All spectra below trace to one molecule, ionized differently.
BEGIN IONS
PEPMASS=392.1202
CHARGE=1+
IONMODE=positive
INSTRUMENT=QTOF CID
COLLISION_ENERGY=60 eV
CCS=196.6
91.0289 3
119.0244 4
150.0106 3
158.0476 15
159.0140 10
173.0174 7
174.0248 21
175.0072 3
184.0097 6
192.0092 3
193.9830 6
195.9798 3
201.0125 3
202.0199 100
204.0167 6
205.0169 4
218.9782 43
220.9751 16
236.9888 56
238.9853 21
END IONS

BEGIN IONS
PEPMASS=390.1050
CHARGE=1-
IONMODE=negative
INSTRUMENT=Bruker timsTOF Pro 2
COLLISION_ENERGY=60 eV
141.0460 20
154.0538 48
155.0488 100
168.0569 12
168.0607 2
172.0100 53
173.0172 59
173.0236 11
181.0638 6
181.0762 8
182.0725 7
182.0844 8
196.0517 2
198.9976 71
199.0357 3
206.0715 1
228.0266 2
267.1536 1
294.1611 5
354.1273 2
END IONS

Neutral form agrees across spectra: 391.1129 from 392.1202 as [M+H]+; 391.1123 from 390.1050 as [M-H]-.
FORMULA	C19H22ClN3O2S
FRAGMENTS	from the [M+H]+ precursor, 236.9888 C10H6ClN2OS+; 218.9782 C10H4ClN2S+; 174.0248 C9H6N2S+; 173.0174 C9H5N2S+; 159.0140 C9H5NS+
SMILES	O=C(Nc1cccnc1-c1ccc(Cl)s1)N1CCC(C2CCOCC2)C1
NAME	N-[2-(5-chlorothiophen-2-yl)pyridin-3-yl]-3-(oxan-4-yl)pyrrolidine-1-carboxamide
